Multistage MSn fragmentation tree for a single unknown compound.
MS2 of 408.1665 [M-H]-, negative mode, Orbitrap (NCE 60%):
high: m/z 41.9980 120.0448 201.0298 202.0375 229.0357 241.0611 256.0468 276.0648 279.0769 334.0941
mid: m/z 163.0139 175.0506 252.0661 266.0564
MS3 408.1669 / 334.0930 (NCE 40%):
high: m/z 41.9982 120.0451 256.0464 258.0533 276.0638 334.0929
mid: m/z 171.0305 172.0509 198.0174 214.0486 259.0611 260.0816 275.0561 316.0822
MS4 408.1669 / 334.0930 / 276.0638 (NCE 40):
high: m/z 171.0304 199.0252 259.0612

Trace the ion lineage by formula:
C21H22N5O4-, minus C4H10O gives C17H12N5O3-
Formula:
C21H23N5O4
Proposed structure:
CCOc1cc(Nc2nc(=O)[nH]nc2C)c(OCC)cc1NC(=O)c1ccccc1
